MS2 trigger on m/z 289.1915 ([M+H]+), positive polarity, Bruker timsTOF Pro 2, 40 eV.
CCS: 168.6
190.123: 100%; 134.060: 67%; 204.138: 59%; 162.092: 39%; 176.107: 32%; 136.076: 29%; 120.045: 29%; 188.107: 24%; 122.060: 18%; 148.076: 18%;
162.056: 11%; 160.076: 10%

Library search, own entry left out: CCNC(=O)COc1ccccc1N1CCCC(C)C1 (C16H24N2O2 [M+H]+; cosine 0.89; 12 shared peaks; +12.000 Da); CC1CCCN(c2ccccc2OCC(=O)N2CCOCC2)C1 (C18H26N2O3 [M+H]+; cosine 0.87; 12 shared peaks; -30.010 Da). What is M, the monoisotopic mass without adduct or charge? 288.1838. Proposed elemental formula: C17H24N2O2. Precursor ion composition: C17H25N2O2+. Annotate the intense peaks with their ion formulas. 204.138 C13H18NO+, 190.123 C12H16NO+, 176.107 C11H14NO+, 162.092 C10H12NO+, 134.060 C8H8NO+. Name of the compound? N-cyclopropyl-2-[2-(3-methylpiperidin-1-yl)phenoxy]acetamide. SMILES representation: C1CC1NC(=O)COc1ccccc1N1CCCC(C)C1.
